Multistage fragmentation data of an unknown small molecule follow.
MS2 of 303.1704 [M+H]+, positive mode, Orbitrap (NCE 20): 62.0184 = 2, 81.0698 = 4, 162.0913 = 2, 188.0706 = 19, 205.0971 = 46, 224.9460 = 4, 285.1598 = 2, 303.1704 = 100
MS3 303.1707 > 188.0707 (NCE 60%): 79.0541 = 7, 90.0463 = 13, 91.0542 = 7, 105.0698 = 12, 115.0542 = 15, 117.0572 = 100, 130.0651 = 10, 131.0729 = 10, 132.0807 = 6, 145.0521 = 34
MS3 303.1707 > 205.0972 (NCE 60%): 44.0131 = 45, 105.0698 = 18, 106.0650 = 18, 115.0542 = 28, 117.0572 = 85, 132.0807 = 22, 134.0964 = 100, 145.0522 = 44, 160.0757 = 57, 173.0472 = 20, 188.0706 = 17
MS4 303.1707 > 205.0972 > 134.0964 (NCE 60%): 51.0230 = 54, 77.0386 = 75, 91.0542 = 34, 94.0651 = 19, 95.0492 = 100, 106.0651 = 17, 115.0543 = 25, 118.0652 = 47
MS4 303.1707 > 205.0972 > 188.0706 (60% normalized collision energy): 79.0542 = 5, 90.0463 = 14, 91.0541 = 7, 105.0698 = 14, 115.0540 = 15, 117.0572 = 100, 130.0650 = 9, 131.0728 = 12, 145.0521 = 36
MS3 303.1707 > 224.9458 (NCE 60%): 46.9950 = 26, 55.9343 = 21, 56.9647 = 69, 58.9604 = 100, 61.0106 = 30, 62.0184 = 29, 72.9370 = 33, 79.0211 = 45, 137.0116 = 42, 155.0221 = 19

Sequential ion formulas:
C17H23N2O3+ -(C6H13NO)-> C11H10NO2+
C17H23N2O3+ -(C6H10O)-> C11H13N2O2+ -(C2HNO2)-> C9H12N+
C17H23N2O3+ -(C6H10O)-> C11H13N2O2+ -(H3N)-> C11H10NO2+
Question: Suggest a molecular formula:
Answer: C17H22N2O3
Question: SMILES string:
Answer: CC1(C)C(=O)Nc2ccc(C(=O)NC3CCC(O)CC3)cc21
